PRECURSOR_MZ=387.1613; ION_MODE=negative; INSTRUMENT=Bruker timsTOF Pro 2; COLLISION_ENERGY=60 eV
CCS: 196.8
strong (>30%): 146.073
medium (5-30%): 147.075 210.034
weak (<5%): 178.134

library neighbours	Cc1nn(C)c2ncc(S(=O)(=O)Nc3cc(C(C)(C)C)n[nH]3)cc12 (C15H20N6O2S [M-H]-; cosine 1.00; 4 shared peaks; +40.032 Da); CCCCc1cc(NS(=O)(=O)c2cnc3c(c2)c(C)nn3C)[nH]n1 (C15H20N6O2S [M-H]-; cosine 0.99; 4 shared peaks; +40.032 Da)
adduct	[M-H]-
candidate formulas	C18H24N6O2S (+1.1 ppm), C16H34FO3PS2 (+3.8 ppm), C10H23ClF2N10O2 (+6.1 ppm), C18H21FN6O3 (+6.9 ppm); 108 CHNOPSFCl formulas within 10 ppm
formula	C18H24N6O2S
fragments	210.034 C8H8N3O2S-, 178.134 C10H16N3-, 146.073 C8H8N3-
smiles	Cc1nn(C)c2ncc(S(=O)(=O)Nc3cc(CC4CCCCC4)n[nH]3)cc12
